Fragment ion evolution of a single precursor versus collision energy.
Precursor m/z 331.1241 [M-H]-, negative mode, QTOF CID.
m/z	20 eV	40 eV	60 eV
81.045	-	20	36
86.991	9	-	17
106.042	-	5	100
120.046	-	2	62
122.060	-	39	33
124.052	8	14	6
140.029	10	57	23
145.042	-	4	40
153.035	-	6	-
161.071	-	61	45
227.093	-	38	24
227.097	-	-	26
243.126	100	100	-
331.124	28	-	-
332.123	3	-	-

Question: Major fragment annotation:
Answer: 140.029 C5H6N3S-, 122.060 C7H8NO-, 86.991 C3H3OS-
Question: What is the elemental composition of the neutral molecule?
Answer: C16H20N4O2S
Question: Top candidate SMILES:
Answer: COc1ccc(CNC(=O)C(C)Sc2nc(C)cc(N)n2)cc1
